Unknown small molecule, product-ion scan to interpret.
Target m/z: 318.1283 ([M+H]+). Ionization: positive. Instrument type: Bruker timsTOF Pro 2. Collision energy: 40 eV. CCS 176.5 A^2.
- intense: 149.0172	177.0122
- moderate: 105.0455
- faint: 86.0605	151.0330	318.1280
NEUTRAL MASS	317.1198
PRECURSOR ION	C16H20N3O2S+
FRAGMENTS	177.0122 C8H5N2OS+, 151.0330 C7H7N2S+, 149.0172 C7H5N2S+
FORMULA	C16H19N3O2S
RDBE	9
GROUPS	amide; aniline nitrogen; pyridine; morpholine; thiophene
SMILES	Nc1c(C(=O)N2CCOCC2CC2CC2)sc2ncccc12
